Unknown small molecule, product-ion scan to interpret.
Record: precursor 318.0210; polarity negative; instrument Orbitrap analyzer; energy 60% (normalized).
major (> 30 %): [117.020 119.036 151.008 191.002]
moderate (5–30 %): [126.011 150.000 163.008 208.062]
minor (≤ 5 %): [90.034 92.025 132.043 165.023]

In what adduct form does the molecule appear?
[M-H]-
Write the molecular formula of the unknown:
C13H10ClN5OS
Suggested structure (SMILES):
O=C(CSc1ncnc2nc[nH]c12)Nc1ccccc1Cl
